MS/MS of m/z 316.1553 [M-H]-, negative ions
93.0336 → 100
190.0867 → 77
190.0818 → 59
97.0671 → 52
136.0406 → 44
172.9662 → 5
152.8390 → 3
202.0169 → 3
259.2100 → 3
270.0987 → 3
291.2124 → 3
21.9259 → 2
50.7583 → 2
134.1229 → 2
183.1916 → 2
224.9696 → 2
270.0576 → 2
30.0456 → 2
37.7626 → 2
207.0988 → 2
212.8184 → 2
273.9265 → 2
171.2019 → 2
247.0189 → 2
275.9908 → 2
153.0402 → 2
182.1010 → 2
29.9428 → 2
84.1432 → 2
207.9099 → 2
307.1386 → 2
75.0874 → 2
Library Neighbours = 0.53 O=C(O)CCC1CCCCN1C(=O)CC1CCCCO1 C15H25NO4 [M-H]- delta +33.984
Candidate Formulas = C18H23NO4 (-0.4 ppm), C11H20F5N5 (-4.1 ppm), C8H25Cl2N9 (+5.0 ppm); 27 CHNOPSFCl formulas within 10 ppm
Formula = C18H23NO4
Fragments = 190.0867 C11H12NO2-, 136.0406 C7H6NO2-, 97.0671 C6H9O-, 93.0336 C6H5O-
Groups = carboxylic acid, amide, benzene ring, pyrrolidine
Smiles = O=C(O)C1CCN(C(=O)c2ccccc2OC2CCCCC2)C1
Name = 1-[2-(cyclohexyloxy)benzoyl]pyrrolidine-3-carboxylic acid
Instrument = Bruker timsTOF Pro 2
Collision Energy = 40 eV
Ccs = 188.0
